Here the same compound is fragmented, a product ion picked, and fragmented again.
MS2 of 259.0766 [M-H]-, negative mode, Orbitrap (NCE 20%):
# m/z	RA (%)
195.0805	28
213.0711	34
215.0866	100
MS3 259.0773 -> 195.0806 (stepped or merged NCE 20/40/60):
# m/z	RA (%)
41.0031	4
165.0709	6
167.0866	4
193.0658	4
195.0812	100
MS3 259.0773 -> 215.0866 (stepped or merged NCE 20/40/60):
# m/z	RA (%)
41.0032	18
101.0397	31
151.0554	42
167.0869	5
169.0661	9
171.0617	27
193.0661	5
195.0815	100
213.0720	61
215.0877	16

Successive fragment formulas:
C15H12FO3- -(CHFO2)-> C14H11O-
C15H12FO3- -(CO2)-> C14H12FO-
1. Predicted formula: C15H13FO3
2. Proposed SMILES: CC(O)(C(=O)O)c1ccc(-c2ccccc2)c(F)c1
